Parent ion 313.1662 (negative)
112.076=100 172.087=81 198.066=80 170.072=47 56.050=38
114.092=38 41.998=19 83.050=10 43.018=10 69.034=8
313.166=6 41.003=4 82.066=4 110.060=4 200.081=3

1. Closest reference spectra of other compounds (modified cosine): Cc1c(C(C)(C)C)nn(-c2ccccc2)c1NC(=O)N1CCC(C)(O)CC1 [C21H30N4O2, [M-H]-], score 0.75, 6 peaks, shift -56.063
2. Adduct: [M-H]-
3. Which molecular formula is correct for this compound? C17H22N4O2
4. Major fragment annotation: 198.066 C11H8N3O-; 172.087 C10H10N3-; 170.072 C10H8N3-; 114.092 C6H12NO-; 112.076 C6H10NO-; 83.050 C5H7O-; 56.050 C3H6N-; 41.998 CNO-
5. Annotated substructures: alcohol; urea; benzene ring; piperidine; imidazole
6. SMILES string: C(O)C1CCCN(C(=O)Nc2cccc(-c3nccn3C)c2)C1
7. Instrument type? Orbitrap ID-X
8. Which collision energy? NCE 45
